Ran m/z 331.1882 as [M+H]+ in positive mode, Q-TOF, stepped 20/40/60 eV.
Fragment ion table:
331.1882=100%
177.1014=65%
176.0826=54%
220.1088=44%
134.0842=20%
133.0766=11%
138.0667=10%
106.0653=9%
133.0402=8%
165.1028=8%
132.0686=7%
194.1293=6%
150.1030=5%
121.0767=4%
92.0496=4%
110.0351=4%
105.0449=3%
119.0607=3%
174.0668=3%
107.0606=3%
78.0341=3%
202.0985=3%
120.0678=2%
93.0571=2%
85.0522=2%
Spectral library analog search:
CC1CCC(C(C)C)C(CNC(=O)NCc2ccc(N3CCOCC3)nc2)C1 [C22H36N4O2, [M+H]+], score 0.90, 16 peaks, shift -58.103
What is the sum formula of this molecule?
C16H22N6O2
Double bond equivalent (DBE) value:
9
In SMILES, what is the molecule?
c1c(NC(=O)NCc2ccc(N3CCOCC3)nc2)cnn1CC
